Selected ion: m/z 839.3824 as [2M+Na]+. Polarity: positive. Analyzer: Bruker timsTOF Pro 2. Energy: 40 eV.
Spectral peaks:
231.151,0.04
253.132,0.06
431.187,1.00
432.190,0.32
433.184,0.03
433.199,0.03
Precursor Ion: C46H50F2N8NaO4+
Formula: C23H25FN4O2
Groups: amide, tertiary amine, benzene ring, piperidine, aryl fluoride
Smiles: Cc1ccc(-c2noc(C(C)N3CCCC(C(=O)Nc4ccccc4)C3)n2)cc1F
